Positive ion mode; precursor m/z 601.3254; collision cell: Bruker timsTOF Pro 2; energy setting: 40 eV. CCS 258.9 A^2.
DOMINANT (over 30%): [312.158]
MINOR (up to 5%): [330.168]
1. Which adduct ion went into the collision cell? [2M+Na]+
2. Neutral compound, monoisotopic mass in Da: 289.1678
3. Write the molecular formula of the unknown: C17H23NO3
4. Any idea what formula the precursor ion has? C34H46N2NaO6+
